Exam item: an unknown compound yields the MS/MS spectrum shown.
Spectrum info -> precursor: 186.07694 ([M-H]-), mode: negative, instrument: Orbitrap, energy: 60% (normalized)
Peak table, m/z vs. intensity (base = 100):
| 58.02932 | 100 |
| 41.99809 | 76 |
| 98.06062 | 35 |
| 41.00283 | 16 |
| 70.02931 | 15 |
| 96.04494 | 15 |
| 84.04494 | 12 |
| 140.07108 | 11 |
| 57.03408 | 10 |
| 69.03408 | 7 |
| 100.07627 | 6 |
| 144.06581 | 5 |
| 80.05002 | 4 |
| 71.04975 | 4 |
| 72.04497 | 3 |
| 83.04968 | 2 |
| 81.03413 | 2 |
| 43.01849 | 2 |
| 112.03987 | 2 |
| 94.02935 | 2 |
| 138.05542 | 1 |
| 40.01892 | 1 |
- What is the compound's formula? C8H13NO4
- Library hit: 1-acetyl-3-hydroxypiperidine-3-carboxylic acid
- Give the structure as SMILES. C(C)(=O)N1CCCC(O)(C(=O)O)C1
